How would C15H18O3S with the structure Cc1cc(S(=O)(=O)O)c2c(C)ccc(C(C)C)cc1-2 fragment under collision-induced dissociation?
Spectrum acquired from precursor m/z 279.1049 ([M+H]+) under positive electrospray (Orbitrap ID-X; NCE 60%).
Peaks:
strong (>30%): 183.117
medium (5-30%): 155.085 168.093 198.140
weak (<5%): 142.078 153.070 197.132
